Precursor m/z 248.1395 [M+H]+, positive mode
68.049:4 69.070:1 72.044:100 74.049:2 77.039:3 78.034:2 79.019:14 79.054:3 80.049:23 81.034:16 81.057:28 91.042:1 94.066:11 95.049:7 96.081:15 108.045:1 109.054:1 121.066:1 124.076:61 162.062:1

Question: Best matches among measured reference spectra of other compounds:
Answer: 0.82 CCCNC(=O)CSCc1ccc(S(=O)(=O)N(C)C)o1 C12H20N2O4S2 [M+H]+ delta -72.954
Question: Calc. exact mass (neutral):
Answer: 247.1321
Question: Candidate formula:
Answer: C13H17N3O2
Question: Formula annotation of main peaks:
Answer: 124.076 C7H10NO+, 81.057 C5H7N+, 72.044 C3H6NO+
Question: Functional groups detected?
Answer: amide; furan; pyrazole
Question: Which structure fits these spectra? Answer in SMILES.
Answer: Cc1cc(C)n(Cc2ccc(C(=O)N(C)C)o2)n1
Question: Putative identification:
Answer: 5-[(3,5-dimethyl-1H-pyrazol-1-yl)methyl]-N,N-dimethylfuran-2-carboxamide
Question: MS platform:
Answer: Bruker timsTOF Pro 2
Question: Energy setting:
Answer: 60 eV
Question: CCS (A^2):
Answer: 153.2
